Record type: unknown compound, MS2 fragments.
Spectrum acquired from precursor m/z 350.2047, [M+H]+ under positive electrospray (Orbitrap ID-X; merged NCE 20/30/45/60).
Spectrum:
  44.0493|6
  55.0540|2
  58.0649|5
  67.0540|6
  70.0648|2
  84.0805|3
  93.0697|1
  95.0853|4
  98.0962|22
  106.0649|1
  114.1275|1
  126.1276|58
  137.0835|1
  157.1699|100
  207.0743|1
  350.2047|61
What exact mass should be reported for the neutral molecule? 349.1977. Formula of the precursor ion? C16H27F3N3O2+. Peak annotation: 157.1699 C9H21N2+, 126.1276 C8H16N+, 98.0962 C6H12N+, 95.0853 C7H11+, 67.0540 C5H7+, 58.0649 C3H8N+, 44.0493 C2H6N+. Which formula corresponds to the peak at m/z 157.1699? C9H21N2+. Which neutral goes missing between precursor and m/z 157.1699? C7H6F3NO2. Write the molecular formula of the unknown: C16H26F3N3O2. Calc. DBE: 4. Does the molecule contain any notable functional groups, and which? amide, lactam, tertiary amine, piperidine, trifluoromethyl. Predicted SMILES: CN(CCC1CCCCN1C)C(=O)C1CCC(C(F)(F)F)NC1=O.
